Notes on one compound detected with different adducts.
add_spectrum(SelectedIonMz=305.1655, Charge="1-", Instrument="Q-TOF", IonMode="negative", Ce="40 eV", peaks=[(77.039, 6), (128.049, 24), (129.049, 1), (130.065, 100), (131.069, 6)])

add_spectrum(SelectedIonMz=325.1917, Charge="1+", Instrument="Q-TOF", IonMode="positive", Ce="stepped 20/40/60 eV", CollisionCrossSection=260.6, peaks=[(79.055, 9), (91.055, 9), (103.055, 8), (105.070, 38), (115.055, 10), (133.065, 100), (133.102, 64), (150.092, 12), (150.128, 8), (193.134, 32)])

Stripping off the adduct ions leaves 324.1833 from 305.1655 as [M-H-H2O]-, 324.1844 from 325.1917 as [M+H]+.
1. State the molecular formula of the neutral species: C20H24N2O2
2. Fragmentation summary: from the [M-H-H2O]- precursor, 130.065 C9H8N-, 128.049 C9H6N-, 77.039 C6H5-
3. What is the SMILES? c1c(C)cc(C)cc1CCNC(=O)NC1c2ccccc2CC1O
